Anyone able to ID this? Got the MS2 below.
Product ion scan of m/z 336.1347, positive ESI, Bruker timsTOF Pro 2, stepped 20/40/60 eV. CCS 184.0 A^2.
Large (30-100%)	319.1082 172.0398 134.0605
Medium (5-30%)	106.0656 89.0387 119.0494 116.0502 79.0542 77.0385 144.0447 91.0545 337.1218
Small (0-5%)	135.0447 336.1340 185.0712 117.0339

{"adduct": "[M+H]+", "formula": "C19H17N3O3", "name": "N-[(3-carbamoylphenyl)methyl]-N-methyl-4-(1,3-oxazol-5-yl)benzamide", "smiles": "CN(Cc1cccc(C(N)=O)c1)C(=O)c1ccc(-c2cnco2)cc1"}
